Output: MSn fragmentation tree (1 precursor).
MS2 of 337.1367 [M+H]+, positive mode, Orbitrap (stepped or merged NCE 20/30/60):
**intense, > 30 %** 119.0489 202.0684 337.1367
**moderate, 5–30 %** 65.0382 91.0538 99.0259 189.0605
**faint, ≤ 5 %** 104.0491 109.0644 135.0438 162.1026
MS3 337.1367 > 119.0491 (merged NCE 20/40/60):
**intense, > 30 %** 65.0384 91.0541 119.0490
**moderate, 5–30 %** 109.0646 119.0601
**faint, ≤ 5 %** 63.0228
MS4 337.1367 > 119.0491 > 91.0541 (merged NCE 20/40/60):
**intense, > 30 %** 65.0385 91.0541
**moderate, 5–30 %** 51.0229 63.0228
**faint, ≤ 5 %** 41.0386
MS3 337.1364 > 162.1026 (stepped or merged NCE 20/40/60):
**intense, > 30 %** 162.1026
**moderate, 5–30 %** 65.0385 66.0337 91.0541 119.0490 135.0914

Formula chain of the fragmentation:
C20H21N2OS+ -(C12H14N2S)-> C8H7O+ -(CO)-> C7H7+
FORMULA	C20H20N2OS
SMILES	Cc1ccc(C(=O)NCCc2sc(-c3ccccc3)nc2C)cc1
